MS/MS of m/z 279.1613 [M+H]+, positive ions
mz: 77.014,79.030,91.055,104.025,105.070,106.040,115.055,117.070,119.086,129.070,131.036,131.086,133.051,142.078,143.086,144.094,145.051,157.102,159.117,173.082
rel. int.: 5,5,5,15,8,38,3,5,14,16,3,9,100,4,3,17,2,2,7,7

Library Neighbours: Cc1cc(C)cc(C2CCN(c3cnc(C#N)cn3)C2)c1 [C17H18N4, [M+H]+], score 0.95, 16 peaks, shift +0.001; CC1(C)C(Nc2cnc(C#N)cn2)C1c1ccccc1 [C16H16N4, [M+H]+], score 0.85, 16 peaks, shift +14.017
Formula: C17H18N4
Smiles: Cc1ccc(C2CCN(c3cnc(C#N)cn3)C2)c(C)c1
Instrument: Bruker timsTOF Pro 2
Collision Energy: 40 eV
